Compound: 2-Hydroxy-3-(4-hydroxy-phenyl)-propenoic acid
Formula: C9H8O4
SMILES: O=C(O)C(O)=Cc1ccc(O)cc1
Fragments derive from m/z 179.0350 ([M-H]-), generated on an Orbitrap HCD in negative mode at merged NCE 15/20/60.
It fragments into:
mzs = np.array([107.0495,179.0340,121.0287,106.0418,44.9977,93.0339])
intensities = np.array([1.00,0.52,0.12,0.05,0.05,0.04])
